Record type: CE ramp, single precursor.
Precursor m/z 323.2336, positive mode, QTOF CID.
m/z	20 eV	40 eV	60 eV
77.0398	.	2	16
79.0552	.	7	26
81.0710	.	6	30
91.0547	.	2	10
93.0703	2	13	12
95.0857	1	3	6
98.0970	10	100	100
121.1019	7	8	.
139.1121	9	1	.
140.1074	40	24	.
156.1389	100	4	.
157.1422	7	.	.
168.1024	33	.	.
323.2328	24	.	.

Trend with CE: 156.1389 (C9H18NO+) dominant early, 98.0970 (C6H12N+) dominant late.
1. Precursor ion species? [M+H]+
2. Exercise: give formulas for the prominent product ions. 168.1024 C9H14NO2+, 156.1389 C9H18NO+, 140.1074 C8H14NO+, 98.0970 C6H12N+, 93.0703 C7H9+, 81.0710 C6H9+, 79.0552 C6H7+, 77.0398 C6H5+
3. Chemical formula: C18H30N2O3
4. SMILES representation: CC(=O)NC(CC1CCC1)C(=O)N1CCC12CCC(CO)CC2
5. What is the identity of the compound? N-[(2R)-3-cyclobutyl-1-[7-(hydroxymethyl)-1-azaspiro[3.5]nonan-1-yl]-1-oxopropan-2-yl]acetamide
